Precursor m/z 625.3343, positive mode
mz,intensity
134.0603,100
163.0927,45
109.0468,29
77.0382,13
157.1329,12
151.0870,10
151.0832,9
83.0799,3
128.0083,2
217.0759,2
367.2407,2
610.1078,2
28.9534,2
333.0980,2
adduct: [2M+H]+
formula: C19H21FN2O
diagnostic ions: 77.0382 = phenyl
rdbe: 10
smiles: NC(=O)c1cccc(CNC2(c3ccc(F)cc3)CCCC2)c1
instrument: Bruker timsTOF Pro 2
collision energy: 60 eV
ccs: 249.1
